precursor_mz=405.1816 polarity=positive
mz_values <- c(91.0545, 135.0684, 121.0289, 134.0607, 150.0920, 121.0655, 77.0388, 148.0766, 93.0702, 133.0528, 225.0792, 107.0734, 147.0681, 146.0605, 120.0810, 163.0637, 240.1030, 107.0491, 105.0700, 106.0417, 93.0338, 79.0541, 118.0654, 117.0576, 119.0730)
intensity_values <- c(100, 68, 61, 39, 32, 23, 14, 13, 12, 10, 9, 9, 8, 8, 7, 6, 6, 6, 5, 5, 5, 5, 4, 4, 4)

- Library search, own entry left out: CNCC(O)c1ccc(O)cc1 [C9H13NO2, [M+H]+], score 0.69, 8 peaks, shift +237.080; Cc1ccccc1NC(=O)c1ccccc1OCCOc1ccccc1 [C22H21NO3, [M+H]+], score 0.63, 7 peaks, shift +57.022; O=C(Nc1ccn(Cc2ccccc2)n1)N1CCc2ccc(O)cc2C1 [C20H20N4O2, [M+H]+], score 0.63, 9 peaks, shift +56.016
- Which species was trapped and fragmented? [M+H]+
- Computed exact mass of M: 404.1736
- What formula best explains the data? C24H24N2O4
- Fragment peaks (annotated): 150.0920 C9H12NO+, 135.0684 C8H9NO+, 134.0607 C8H8NO+, 121.0289 C7H5O2+, 91.0545 C7H7+
- Functional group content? amide, methoxy, benzene ring
- In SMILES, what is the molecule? COc1ccc(C)cc1NC(=O)COc1ccccc1C(=O)NCc1ccccc1
- Known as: N-benzyl-2-{[(2-methoxy-5-methylphenyl)carbamoyl]methoxy}benzamide
- Which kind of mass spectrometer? Bruker timsTOF Pro 2
- Which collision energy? 60 eV
- Collision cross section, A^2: 209.2
